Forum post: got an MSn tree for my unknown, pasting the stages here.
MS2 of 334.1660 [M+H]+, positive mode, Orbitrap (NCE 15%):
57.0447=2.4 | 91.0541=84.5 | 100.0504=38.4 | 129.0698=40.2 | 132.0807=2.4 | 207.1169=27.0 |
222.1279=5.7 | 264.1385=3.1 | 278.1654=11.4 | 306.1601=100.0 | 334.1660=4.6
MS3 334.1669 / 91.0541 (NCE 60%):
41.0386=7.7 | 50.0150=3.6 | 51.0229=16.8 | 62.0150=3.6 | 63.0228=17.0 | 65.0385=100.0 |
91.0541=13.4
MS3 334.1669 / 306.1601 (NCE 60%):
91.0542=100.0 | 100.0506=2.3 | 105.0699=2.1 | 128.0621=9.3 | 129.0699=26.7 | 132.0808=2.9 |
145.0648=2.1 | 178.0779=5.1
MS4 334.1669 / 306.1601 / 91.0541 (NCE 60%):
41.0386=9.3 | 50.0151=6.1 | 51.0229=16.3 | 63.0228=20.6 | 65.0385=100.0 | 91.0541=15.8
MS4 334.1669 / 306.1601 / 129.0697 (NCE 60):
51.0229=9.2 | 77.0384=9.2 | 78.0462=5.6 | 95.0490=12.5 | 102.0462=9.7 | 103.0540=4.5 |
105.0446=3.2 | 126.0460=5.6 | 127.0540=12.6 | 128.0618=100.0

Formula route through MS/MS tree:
C19H20N5O+, minus C12H13N5O gives C7H7+
C19H20N5O+, minus N2 gives C19H20N3O+, minus C12H13N3O gives C7H7+
C19H20N5O+, minus N2 gives C19H20N3O+, minus C9H11N3O gives C10H9+
Formula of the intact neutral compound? C19H19N5O. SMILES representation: c12ccccc1C(Cc1ccccc1)N(C(=O)Cn1cnnn1)CC2.
